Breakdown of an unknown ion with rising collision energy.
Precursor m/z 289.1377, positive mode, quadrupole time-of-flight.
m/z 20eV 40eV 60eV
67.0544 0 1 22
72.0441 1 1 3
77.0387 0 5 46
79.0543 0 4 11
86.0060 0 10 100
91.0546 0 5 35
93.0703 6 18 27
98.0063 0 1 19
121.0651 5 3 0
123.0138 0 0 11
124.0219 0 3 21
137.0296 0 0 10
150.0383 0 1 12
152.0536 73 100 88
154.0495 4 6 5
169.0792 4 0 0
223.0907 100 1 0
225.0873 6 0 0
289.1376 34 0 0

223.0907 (C11H15N2OS+) dominates at low energy and 86.0060 (C3H4NS+) at high energy.
{"adduct": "[M+H]+", "fragments": "223.0907 C11H15N2OS+, 152.0536 C8H10NS+, 150.0383 C8H8NS+, 137.0296 C7H7NS+, 124.0219 C6H6NS+, 123.0138 C6H5NS+, 98.0063 C4H4NS+, 93.0703 C7H9+", "formula": "C16H20N2OS", "name": "N-[1-(1,3-thiazol-2-yl)cyclopentyl]bicyclo[2.2.1]hept-5-ene-2-carboxamide", "smiles": "C1(NC(=O)C2CC3C=CC2C3)(c2nccs2)CCCC1"}
